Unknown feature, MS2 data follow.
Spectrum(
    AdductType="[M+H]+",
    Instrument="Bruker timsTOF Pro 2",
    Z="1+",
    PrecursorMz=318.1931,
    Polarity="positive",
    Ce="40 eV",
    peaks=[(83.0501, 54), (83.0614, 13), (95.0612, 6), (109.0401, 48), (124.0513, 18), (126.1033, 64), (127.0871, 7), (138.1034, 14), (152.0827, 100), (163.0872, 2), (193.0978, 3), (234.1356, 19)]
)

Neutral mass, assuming [M+H]+: 318.1931 - 1.0073 = 317.1858 Da.
Even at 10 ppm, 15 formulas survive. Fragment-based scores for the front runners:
C13H24FN5O3 -1.6 ppm, 100%
C16H23N5O2 +2.0 ppm, 100%
C14H28N3O3P -3.2 ppm, 99%
C11H24ClN9 +4.7 ppm, 84%
C13H27N5O2S -8.6 ppm, 93%
Result: C16H23N5O2 (+2.0 ppm, RDBE 8). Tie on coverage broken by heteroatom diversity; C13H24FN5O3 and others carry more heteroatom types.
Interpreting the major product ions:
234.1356 C11H16N5O+, loss of C5H8O
152.0827 C7H10N3O+, loss of C9H14N2O
138.1034 C7H12N3+, loss of C9H12N2O2
126.1033 C6H12N3+, loss of C10H12N2O2
124.0513 C5H6N3O+, loss of C11H18N2O
109.0401 C5H5N2O+, loss of C11H19N3O
95.0612 C5H7N2+, loss of C11H17N3O2
83.0614 C4H7N2+, loss of C12H17N3O2
83.0501 C5H7O+, loss of C11H17N5O
Structure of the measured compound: N-(3-ethyl-1-methyl-1H-pyrazol-5-yl)-3-methyl-1-(oxan-4-yl)-1H-pyrazole-5-carboxamide, C16H23N5O2, CCc1cc(NC(=O)c2cc(C)nn2C2CCOCC2)n(C)n1.
